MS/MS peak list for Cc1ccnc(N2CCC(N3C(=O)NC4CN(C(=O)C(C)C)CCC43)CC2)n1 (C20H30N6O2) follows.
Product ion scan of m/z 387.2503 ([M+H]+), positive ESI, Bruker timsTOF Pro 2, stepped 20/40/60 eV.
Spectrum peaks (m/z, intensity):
BEGIN PEAKS
(93.0454, 2) "C5H5N2+"
(122.0720, 41) "C6H8N3+"
(148.0878, 18) "C8H10N3+"
(176.1192, 44) "C10H14N3+"
(387.2511, 100) "C20H31N6O2+"
END PEAKS
CCS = 182.3
